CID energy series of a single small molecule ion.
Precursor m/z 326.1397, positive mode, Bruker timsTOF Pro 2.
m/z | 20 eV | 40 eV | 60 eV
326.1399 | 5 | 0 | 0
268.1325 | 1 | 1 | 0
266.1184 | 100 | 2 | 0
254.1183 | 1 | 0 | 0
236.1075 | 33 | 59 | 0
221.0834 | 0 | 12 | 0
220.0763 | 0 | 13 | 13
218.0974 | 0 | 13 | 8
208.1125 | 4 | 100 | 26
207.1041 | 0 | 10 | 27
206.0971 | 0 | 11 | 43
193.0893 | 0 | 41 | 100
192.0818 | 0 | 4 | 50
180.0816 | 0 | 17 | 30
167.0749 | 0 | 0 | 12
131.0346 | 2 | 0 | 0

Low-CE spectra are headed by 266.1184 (C17H16NO2+); high-CE spectra are headed by 193.0893 (C14H11N+).
{"adduct": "[M+H]+", "fragments": "266.1184 C17H16NO2+, 236.1075 C16H14NO+, 221.0834 C12H13O4+, 220.0763 C15H10NO+, 218.0974 C16H12N+, 208.1125 C15H14N+, 206.0971 C15H12N+, 193.0893 C14H11N+", "formula": "C19H19NO4", "name": "2-{2-azatricyclo[9.4.0.0,3,8]pentadeca-1(15),3,5,7,11,13-hexaen-2-yl}-2-oxoethyl 2-methoxyacetate", "smiles": "COCC(=O)OCC(=O)N1c2ccccc2CCc2ccccc21"}
